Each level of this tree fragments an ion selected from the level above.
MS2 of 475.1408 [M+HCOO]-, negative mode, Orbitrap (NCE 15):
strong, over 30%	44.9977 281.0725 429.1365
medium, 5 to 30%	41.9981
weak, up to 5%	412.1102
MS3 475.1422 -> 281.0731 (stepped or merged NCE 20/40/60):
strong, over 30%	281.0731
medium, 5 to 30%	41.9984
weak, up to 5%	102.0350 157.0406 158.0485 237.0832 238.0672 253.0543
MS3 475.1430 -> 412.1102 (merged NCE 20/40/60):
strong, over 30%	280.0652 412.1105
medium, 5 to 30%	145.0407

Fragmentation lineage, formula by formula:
C25H20FN4O5- -(C9H10N2O3)-> C16H10FN2O2-
C25H20FN4O5- -(CH5NO2)-> C24H15FN3O3-
{"formula": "C24H19FN4O3", "smiles": "NC(=O)Nc1ccc(CNC(=O)c2ccccc2-c2ncc(-c3ccc(F)cc3)o2)cc1"}
